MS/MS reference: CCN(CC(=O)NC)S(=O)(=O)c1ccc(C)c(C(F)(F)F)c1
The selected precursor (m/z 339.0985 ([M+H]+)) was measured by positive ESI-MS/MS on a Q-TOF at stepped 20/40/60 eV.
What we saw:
#M/Z, intensity, annotation
109.0457, 38, 
119.0300, 7, 
139.0362, 6, 
159.0423, 100, C8H6F3+
187.0482, 21, 
223.0039, 23, C8H6F3O2S+
280.0617, 51, C11H13F3NO2S+
282.0558, 4, 
339.0993, 10, C13H18F3N2O3S+
CCS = 171.9
